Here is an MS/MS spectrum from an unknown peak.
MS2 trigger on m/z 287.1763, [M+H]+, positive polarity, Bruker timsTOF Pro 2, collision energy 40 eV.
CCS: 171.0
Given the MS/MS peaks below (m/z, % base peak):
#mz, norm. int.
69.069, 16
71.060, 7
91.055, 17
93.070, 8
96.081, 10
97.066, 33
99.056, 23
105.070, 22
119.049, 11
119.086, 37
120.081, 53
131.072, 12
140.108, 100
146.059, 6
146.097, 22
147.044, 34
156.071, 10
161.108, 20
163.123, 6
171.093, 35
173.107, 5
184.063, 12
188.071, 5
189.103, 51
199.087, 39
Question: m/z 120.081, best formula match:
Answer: C8H10N+
Question: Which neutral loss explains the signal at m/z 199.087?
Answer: C5H12O
Question: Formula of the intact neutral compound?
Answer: C17H22N2O2
Question: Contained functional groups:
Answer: amide, lactam, benzene ring, piperazine
Question: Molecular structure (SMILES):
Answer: Cc1cccc(C2C(=O)NCCN2C(=O)CC2(C)CC2)c1
